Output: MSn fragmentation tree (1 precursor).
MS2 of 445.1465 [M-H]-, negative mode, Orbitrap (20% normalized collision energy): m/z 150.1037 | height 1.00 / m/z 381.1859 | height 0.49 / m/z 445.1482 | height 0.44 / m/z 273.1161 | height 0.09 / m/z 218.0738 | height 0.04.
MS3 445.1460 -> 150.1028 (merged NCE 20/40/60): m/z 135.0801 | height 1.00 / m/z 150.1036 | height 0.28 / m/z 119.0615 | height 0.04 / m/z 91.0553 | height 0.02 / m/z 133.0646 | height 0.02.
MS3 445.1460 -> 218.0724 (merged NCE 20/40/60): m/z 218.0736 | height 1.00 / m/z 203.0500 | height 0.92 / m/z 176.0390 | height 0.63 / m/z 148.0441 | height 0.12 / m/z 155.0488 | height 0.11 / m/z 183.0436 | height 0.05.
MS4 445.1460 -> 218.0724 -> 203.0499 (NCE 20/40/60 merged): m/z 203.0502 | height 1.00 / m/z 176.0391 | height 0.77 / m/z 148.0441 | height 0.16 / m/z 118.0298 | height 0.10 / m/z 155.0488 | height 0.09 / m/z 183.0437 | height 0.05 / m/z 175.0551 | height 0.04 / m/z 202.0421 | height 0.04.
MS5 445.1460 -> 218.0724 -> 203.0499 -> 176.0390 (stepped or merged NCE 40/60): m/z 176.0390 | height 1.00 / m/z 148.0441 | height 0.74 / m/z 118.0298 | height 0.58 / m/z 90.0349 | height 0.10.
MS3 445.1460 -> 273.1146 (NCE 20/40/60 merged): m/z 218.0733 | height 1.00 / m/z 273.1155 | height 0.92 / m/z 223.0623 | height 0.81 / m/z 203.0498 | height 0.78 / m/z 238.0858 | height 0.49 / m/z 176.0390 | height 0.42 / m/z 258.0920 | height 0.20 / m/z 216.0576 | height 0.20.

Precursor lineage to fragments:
C20H22FN6O3S- -(C6H14FN3O3S)-> C14H8N3- -(CH3)-> C13H5N3- -(CHN)-> C12H4N2-
1. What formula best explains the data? C20H23FN6O3S
2. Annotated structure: COc1ccc(-c2ncnc(N3CC(N(C)S(=O)(=O)c4c(C)n[nH]c4C)C3)c2F)cc1
